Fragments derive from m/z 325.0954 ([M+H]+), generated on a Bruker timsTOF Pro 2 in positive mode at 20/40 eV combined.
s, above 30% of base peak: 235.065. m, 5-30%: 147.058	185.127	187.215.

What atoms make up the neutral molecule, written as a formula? C15H17ClN2O4. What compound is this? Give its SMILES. C1(=O)C(C(=O)N(C)CCC(=O)O)CCN1c1cccc(Cl)c1.
